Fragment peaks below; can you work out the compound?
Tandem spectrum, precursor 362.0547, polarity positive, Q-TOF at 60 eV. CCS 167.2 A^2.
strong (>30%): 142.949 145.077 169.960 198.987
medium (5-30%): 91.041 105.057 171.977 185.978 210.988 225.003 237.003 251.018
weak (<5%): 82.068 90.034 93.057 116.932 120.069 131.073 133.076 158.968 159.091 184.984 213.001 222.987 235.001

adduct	[M+H]+
formula	C13H20BrN3O2S
smiles	CCS(=O)(=O)NC1CCN(c2ccc(Br)c(C)n2)CC1
